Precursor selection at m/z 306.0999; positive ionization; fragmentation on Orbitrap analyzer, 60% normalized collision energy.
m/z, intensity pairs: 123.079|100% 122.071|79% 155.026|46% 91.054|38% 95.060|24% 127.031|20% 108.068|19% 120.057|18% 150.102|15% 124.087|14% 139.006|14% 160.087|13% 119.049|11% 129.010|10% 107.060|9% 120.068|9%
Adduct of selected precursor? [M+H]+. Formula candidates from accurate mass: C9H17F2NO8 (+1.3 ppm), C15H16ClN3O2 (-1.6 ppm), C16H11N5O2 (+4.4 ppm); 22 CHNOPSFCl formulas within 5 ppm. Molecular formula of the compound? C15H16ClN3O2. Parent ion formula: C15H17ClN3O2+. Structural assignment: Cc1cc(CNC(=O)C(C)Oc2cccc(Cl)c2)ncn1.
